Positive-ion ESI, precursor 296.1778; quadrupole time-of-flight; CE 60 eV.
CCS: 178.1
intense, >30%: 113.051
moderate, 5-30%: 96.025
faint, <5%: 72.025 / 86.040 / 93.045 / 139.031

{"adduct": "[M+H]+", "formula": "C15H22FN3O2", "fragments": "139.031 C6H4FN2O+; 113.051 C5H6FN2+; 96.025 C5H3FN+", "smiles": "CC(C)(C)C1OCCC1CNC(=O)Nc1ccncc1F"}
